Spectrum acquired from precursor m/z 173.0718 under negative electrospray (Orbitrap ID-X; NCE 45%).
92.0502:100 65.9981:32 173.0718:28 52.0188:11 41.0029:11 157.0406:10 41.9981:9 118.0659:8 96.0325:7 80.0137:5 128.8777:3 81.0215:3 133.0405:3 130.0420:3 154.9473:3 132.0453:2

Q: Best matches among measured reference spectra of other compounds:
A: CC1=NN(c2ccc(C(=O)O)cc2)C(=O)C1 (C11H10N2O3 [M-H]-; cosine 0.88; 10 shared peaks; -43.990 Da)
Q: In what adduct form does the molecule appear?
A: [M-H]-
Q: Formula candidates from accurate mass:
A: C10H10N2O (-1.4 ppm)
Q: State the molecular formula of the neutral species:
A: C10H10N2O
Q: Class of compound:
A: Organoheterocyclic compounds > Azolines > Pyrazolines
Q: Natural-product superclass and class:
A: Alkaloids > Anthranilic acid alkaloids > Quinazoline alkaloids
Q: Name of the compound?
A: edaravone
Q: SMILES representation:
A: CC1=NN(c2ccccc2)C(=O)C1
Q: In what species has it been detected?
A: Homo sapiens
